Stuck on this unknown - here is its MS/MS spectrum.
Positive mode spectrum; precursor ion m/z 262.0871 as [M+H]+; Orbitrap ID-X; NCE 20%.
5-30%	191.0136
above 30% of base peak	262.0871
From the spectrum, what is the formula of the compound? C12H14F3NS
SMILES: FC(F)(F)Sc1ccc(C2CCCNC2)cc1
